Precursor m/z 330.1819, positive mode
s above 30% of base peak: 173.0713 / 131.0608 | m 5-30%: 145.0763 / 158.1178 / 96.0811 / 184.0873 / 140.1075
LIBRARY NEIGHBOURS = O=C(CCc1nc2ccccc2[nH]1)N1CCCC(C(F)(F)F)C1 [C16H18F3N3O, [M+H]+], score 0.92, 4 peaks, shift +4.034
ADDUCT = [M+H]+
NEUTRAL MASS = 329.1739
FORMULA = C18H23N3O3
PRECURSOR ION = C18H24N3O3+
SMILES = O=C(O)CCC1CCCN(C(=O)CCc2nc3ccccc3[nH]2)C1
INSTRUMENT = Bruker timsTOF Pro 2
COLLISION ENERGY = 40 eV
CCS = 178.9
